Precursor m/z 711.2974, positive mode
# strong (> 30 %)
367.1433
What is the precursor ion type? [2M+Na]+
If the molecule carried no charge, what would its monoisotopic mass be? 344.1536
What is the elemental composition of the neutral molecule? C19H21FN2O3
MS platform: Bruker timsTOF Pro 2
CE: 20 eV
Collision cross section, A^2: 255.7
